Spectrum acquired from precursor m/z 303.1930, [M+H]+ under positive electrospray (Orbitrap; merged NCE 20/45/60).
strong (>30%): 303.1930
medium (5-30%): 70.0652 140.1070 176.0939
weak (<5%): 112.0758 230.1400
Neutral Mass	302.1855
Precursor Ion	C15H23N6O+
Fragments	176.0939 C8H10N5+, 140.1070 C8H14NO+, 70.0652 C4H8N+
Formula	C15H22N6O
Rdbe	8
Groups	amide, aniline nitrogen, piperidine, pyrimidine
Smiles	CC(=O)N(C)C1CCN(c2c(C)c(C)nc3ncnn23)CC1
